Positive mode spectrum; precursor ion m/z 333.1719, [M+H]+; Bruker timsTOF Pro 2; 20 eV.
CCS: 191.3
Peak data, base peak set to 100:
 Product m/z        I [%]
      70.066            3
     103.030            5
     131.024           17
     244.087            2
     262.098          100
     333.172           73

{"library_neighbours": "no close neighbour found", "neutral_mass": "332.1637", "candidate_formulas": "C18H25N2O2P (-2.2 ppm), C20H20N4O (+2.7 ppm), C16H28O5S (-3.4 ppm), C12H24F4N4S (-3.5 ppm), C19H24O5 (+6.8 ppm); 42 CHNOPSFCl formulas within 10 ppm", "formula": "C20H20N4O", "precursor_ion": "C20H21N4O+", "groups": "amide; tertiary amine; nitrile; benzene ring; pyridine; pyrrolidine", "smiles": "N#Cc1ccc(C(=O)N2CCc3c(CN4CCCC4)cccc32)nc1", "name": "6-{4-[(pyrrolidin-1-yl)methyl]-2,3-dihydro-1H-indole-1-carbonyl}pyridine-3-carbonitrile"}
